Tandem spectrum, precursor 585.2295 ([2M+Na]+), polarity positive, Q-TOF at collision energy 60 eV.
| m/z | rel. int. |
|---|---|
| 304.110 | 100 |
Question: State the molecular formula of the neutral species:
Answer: C13H19N3O2S
